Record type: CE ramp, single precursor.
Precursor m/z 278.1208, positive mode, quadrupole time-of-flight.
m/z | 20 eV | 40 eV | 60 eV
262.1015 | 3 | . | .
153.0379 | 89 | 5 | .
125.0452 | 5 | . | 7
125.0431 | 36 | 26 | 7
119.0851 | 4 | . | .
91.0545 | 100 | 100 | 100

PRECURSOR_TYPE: [M+NH4]+. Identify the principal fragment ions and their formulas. 153.0379 C8H9OS+, 125.0431 C7H9S+, 91.0545 C7H7+. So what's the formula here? C15H16O2S. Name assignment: 2,4-dimethyl-1-phenylmethanesulfonylbenzene. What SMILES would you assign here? c1(C)ccc(S(=O)(=O)Cc2ccccc2)c(C)c1.
